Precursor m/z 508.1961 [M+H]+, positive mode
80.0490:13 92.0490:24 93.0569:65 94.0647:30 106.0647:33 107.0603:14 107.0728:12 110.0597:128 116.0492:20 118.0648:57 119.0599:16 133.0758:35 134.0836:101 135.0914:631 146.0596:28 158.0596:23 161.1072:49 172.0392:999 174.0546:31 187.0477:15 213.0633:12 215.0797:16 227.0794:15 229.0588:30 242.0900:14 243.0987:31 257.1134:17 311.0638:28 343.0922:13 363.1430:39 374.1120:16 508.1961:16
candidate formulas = C27H24F3N5O2 (+1.2 ppm), C23H38ClNO5S2 (+1.6 ppm), C24H26ClN9O2 (-1.9 ppm); 152 CHNOPSFCl formulas within 5 ppm
formula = C27H24F3N5O2
name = SPHINX31
smiles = O=C(Nc1cc(C(F)(F)F)ccc1N1CCN(Cc2ccccn2)CC1)c1ccc(-c2ccncc2)o1
instrument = Orbitrap ID-X
collision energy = 45% (normalized)
